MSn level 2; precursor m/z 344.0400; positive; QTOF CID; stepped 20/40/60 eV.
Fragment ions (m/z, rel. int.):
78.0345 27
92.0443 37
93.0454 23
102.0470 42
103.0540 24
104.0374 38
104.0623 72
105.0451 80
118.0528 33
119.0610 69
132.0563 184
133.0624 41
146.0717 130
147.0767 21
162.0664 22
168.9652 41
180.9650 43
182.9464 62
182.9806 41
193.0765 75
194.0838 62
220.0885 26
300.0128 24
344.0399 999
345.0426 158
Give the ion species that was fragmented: [M+H]+. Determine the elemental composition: C16H14BrN3O. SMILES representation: c1(C#N)ccc(N2CCOC(c3ccccc3Br)C2)cn1.
